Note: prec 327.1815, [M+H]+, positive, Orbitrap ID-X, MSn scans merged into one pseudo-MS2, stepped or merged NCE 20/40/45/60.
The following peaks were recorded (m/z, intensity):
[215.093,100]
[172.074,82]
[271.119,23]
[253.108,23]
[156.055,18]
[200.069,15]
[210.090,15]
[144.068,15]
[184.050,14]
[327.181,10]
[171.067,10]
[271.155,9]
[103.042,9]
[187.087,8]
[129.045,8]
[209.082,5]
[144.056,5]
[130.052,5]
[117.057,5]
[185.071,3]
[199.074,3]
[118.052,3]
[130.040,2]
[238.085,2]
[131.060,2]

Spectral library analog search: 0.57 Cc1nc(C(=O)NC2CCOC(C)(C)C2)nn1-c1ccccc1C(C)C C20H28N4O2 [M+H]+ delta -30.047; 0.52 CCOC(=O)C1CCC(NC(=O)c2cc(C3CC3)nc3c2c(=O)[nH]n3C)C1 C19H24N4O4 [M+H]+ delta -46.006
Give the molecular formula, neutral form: C18H22N4O2
Give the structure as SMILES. CCC(=O)Nc1nn(CC(C)C)c2nc3ccc(OC)cc3cc12
